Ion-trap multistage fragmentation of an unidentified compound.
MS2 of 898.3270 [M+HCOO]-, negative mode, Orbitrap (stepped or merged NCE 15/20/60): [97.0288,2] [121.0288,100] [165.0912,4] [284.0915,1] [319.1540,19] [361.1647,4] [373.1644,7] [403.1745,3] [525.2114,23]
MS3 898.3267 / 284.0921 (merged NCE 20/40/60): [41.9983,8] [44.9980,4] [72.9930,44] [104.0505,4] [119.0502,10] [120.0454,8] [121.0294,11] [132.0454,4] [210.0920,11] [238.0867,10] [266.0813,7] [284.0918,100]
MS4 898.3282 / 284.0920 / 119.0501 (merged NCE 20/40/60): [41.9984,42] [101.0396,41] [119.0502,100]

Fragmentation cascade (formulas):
C48H52NO16-, minus C32H38O12 gives C16H14NO4-, minus C8H7NO3 gives C8H7O-
{"formula": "C47H51NO14", "class": "Prenol lipids / Diterpenoids", "smiles": "C1C(OC(=O)C(O)C(NC(=O)c2ccccc2)c2ccccc2)C(C)=C2C(OC(C)=O)C(=O)C3(C)C(O)CC4OCC4(OC(C)=O)C3C(OC(=O)c3ccccc3)C1(O)C2(C)C"}
